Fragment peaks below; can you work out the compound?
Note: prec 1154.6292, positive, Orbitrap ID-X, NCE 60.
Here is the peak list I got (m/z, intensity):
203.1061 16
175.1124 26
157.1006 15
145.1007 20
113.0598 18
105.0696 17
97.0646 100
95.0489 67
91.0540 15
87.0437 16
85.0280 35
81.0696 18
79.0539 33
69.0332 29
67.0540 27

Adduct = [M+NH4]+
Neutral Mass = 1136.5979
Precursor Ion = C55H96NO24+
Fragments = 105.0696 C8H9+, 87.0437 C4H7O2+, 85.0280 C4H5O2+, 69.0332 C4H5O+, 67.0540 C5H7+
Formula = C55H92O24
Rdbe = 10
Class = Steroidal glycosides
Smiles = COC1CC(OC2CCC3(C)C(=CCC4(O)C3C(O)C(O)C3(C)C(C(C)O)CCC43O)C2)OC(C)C1OC1CC(OC)C(OC2CC(OC)C(OC3OC(C)C(OC4OC(CO)C(O)C(O)C4O)C(OC)C3O)C(C)O2)C(C)O1
Reported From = Hoya carnosa
